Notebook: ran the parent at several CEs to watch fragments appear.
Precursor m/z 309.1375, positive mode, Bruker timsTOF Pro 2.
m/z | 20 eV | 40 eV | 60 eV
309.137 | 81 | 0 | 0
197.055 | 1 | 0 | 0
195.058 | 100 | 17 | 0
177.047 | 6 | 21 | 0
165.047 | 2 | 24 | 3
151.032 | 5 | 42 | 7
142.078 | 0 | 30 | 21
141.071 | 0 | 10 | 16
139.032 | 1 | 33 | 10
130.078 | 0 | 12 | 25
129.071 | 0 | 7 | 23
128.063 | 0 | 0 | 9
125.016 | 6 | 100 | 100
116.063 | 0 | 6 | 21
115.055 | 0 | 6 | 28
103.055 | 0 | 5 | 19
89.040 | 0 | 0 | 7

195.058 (C11H12ClO+) dominates at low energy and 125.016 (C7H6Cl+) at high energy.
Q: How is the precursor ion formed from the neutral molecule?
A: [M+H]+
Q: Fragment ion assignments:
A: 195.058 C11H12ClO+; 177.047 C11H10Cl+; 165.047 C10H10Cl+; 151.032 C9H8Cl+; 142.078 C11H10+; 141.071 C11H9+; 139.032 C8H8Cl+; 130.078 C10H10+
Q: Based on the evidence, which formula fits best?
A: C16H21ClN2O2
Q: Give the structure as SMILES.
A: NC1CCN(C(=O)C2(c3ccccc3Cl)CCOCC2)C1
